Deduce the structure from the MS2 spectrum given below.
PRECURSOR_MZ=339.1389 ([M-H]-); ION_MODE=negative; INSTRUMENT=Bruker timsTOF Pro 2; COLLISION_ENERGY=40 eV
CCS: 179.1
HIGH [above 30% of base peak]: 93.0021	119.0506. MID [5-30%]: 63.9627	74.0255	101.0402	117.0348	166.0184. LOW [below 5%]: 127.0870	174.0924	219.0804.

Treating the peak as [M-H]- leaves a neutral of 339.1389 + 1.0073 = 340.1462 Da.
59 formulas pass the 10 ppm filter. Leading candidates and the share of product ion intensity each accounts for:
C14H18F2N6O2 +0.7 ppm, 97%
C15H22FN4O2P -0.8 ppm, 97%
C16H24N2O4S +1.5 ppm, 100%
Since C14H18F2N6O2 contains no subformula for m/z 63.9627, and C16H24N2O4S yields O2S-, the latter is preferred.
Note: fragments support C16H24N2O4S best. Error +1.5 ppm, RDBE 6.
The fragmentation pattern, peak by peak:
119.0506 C8H7O-, loss of C8H16N2O3S
117.0348 C8H5O-, loss of C8H18N2O3S
101.0402 C8H5-, loss of C8H18N2O4S
93.0021 C2H5O2S-, loss of C14H18N2O2
63.9627 O2S-, loss of C16H23N2O2
Result: N-[2-(5,5-dimethyl-2-phenylmorpholin-4-yl)-2-oxoethyl]ethane-1-sulfonamide | C16H24N2O4S | C(NS(=O)(=O)CC)C(=O)N1CC(c2ccccc2)OCC1(C)C
